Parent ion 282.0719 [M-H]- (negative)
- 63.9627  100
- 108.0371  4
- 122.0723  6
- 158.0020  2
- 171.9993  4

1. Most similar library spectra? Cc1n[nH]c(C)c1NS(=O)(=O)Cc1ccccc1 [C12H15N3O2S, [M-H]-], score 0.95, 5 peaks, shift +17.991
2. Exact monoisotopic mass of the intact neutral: 283.0791
3. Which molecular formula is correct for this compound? C12H14FN3O2S
4. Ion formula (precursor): C12H13FN3O2S-
5. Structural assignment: Cc1n[nH]c(C)c1NS(=O)(=O)Cc1ccc(F)cc1
6. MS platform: Bruker timsTOF Pro 2
7. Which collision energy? 40 eV
8. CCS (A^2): 161.2
